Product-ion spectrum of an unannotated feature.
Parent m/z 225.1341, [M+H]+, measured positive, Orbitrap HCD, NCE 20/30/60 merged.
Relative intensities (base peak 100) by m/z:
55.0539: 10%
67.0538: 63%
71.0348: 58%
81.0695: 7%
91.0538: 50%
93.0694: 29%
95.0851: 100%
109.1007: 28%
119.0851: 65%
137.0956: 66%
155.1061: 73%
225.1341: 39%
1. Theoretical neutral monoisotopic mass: 224.1273
2. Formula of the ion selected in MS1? C10H17N4O2+
3. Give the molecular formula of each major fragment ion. 155.1061 C9H15O2+, 137.0956 C9H13O+, 119.0851 C9H11+, 95.0851 C7H11+, 67.0538 C5H7+
4. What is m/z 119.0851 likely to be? C9H11+
5. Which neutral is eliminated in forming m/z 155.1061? CH2N4
6. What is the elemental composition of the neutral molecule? C10H16N4O2
7. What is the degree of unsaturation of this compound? 5
8. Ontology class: Azoles / Tetrazoles
9. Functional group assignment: carboxylic acid
10. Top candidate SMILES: n1cn(CC2(CC(=O)O)CCCCC2)nn1
